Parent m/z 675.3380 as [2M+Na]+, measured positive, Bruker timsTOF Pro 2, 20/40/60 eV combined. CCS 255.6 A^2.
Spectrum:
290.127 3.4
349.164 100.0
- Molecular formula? C18H22N4O2
- Putative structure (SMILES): CNC(=O)CNC(=O)c1nc(-c2ccccc2)n2c1CCCCC2
